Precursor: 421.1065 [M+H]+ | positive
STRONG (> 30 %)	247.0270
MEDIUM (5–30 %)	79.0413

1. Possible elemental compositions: C22H17ClN4O3 (+0.7 ppm), C20H13F5N4O (-4.1 ppm), C12H22F5O8P (+4.7 ppm); 126 CHNOPSFCl formulas within 5 ppm
2. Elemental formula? C22H17ClN4O3
3. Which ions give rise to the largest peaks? 247.0270 C12H8ClN2O2+, 79.0413 C5H5N+
4. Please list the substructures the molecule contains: amide; benzene ring; pyridine; aryl chloride
5. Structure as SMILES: C(C(=O)Nc1ccc(Oc2ccncc2)c(Cl)c1)c1nn(C)c(=O)c2ccccc12
6. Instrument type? Orbitrap ID-X
7. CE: 60% (normalized)
